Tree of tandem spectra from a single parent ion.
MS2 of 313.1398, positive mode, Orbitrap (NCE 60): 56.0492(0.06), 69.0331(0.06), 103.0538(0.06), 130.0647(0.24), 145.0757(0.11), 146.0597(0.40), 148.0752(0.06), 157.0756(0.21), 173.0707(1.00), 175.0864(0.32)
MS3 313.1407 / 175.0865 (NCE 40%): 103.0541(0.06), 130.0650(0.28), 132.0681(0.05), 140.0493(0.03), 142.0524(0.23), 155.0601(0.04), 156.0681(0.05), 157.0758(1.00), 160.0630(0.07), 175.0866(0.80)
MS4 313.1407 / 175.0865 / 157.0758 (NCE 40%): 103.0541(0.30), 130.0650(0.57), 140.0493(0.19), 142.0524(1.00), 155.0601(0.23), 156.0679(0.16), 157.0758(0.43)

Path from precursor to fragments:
C15H17N6O2+, minus C5H6N4O gives C10H11N2O+, minus H2O gives C10H9N2+
Q: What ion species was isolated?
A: [M+H]+
Q: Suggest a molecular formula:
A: C15H16N6O2
Q: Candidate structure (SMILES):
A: Cc1cc(=O)[nH]c2cc(NC(=O)CCCn3cnnn3)ccc12
